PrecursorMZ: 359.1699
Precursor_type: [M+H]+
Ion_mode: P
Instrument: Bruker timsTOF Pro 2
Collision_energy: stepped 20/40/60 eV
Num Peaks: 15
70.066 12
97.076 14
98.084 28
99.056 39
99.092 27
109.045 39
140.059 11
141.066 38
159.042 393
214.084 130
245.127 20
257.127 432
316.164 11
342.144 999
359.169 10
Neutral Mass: 358.1617
Formula: C16H21F3N4O2
Groups: amide, imide, tertiary amine, urea, benzene ring, piperazine, trifluoromethyl
Smiles: NC(=O)NC(=O)CCN1CCN(Cc2cccc(C(F)(F)F)c2)CC1
